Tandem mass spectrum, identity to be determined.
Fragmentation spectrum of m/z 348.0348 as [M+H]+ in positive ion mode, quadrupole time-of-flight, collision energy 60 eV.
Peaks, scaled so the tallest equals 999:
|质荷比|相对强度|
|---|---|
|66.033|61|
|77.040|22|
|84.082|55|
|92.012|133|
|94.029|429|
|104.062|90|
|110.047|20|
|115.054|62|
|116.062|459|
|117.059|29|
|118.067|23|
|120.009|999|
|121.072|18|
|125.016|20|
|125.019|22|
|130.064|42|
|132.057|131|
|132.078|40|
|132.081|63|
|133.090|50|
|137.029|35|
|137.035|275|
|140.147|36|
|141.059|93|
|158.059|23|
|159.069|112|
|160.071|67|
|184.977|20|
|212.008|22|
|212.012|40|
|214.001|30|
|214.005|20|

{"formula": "C15H14BrN3O2", "smiles": "c1ccc(Br)c2c1CN(C(=O)c1cc(C(N)=O)c[nH]1)CC2"}
